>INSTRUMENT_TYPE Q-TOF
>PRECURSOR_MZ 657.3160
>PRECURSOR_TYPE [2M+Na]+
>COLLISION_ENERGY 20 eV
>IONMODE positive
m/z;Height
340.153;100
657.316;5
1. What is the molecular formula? C18H23NO4
